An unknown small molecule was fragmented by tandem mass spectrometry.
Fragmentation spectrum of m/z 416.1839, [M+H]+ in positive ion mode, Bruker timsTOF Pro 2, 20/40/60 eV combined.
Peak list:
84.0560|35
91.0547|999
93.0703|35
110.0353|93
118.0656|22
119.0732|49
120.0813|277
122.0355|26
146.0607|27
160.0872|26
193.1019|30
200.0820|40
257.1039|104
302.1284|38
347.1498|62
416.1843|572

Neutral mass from [M+H]+: 416.1839 - 1.0073 = 415.1766 Da.
114 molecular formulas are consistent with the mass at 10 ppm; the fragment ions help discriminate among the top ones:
C19H22FN7O3 -0.5 ppm, 95%
C19H30FN3O2S2 +0.7 ppm, 96%
C22H21N7O2 +2.3 ppm, 98%
C18H26FN3O7 +2.8 ppm, 96%
The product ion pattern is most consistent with C22H21N7O2 (mass error +2.3 ppm, RDBE 16).
The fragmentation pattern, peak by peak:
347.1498 C20H19N4O2+, loss of C2H3N3
257.1039 C13H13N4O2+, loss of C9H9N3
200.0820 C11H10N3O+, loss of C11H12N4O
120.0813 C8H10N+, loss of C14H12N6O2
119.0732 C8H9N+, loss of C14H13N6O2
110.0353 C4H4N3O+, loss of C18H18N4O
91.0547 C7H7+, loss of C15H15N7O2; benzyl/tropylium
The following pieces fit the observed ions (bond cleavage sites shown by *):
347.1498 *Cc1ccc(CNC(=O)C(=O)Nc2ccnn2Cc2ccccc2)cc1
257.1039 *CNC(=O)C(=O)Nc1ccnn1Cc1ccccc1
200.0820 *C(=O)Nc1ccnn1Cc1ccccc1
120.0813 *Cc1ccc(CN*)cc1
What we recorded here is N-(1-benzyl-1H-pyrazol-5-yl)-N'-({4-[(1H-1,2,4-triazol-1-yl)methyl]phenyl}methyl)ethanediamide, with formula C22H21N7O2 and SMILES O=C(NCc1ccc(Cn2cncn2)cc1)C(=O)Nc1ccnn1Cc1ccccc1.
